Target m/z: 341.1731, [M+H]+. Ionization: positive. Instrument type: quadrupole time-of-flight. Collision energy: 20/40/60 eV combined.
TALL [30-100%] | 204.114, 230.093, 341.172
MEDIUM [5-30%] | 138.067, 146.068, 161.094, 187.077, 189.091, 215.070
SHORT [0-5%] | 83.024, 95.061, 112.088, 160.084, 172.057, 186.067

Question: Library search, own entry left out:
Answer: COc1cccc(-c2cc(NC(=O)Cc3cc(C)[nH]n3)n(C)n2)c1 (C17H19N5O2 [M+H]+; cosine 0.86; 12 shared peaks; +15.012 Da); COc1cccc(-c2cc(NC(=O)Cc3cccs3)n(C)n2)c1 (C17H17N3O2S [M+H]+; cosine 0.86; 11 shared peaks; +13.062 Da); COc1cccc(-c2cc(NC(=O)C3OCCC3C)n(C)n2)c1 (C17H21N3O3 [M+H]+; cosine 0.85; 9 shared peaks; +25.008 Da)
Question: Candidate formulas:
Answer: C17H20N6O2 (+3.1 ppm), C15H30FO3PS (+6.2 ppm), C14H21F5N4 (-8.3 ppm); 47 CHNOPSFCl formulas within 10 ppm
Question: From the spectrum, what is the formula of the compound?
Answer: C17H20N6O2
Question: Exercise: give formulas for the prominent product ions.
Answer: 230.093 C12H12N3O2+, 204.114 C11H14N3O+, 138.067 C6H8N3O+
Question: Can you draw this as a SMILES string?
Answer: COc1cccc(-c2cc(NC(=O)NCc3ccnn3C)n(C)n2)c1
Question: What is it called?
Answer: 3-[3-(3-methoxyphenyl)-1-methyl-1H-pyrazol-5-yl]-1-[(1-methyl-1H-pyrazol-5-yl)methyl]urea
